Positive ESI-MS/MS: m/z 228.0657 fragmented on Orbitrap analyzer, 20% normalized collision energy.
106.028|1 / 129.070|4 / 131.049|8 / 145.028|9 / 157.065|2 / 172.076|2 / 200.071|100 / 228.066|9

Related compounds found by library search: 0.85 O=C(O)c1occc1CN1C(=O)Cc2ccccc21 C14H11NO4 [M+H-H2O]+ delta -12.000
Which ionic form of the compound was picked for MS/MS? [M+H-H2O]+
Enter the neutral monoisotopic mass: 245.0688
Candidate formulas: C5H13ClFN5O3 (-0.4 ppm), C13H11NO4 (+0.7 ppm), C11H13F2NOS (+1.6 ppm), C10H12FNO5 (-3.9 ppm); 10 CHNOPSFCl formulas within 5 ppm
Top-ranked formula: C13H11NO4
What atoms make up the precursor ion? C13H10NO3+
Fragmentation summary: 200.071 C12H10NO2+; 145.028 C9H5O2+
Can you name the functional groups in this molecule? carboxylic acid, amide, benzene ring, furan
2D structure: O=C(NC1(C(=O)O)CC1)c1cc2ccccc2o1
